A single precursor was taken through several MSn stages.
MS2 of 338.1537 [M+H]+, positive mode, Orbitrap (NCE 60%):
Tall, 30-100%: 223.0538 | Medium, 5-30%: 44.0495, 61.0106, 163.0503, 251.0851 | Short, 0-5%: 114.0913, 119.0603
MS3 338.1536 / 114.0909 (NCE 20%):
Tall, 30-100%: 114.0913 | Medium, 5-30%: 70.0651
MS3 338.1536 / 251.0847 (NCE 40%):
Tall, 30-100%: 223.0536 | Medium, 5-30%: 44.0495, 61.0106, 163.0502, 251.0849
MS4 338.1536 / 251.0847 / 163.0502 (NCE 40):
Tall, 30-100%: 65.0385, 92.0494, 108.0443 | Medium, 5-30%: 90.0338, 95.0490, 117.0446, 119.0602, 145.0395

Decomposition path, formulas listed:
C16H24N3O3S+, minus C10H12N2O2S gives C6H12NO+
C16H24N3O3S+, minus C4H9NO gives C12H15N2O2S+
Write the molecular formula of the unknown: C16H23N3O3S. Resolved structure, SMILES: CCOC(=O)c1ccc(NC(=S)NCCN2CCOCC2)cc1.
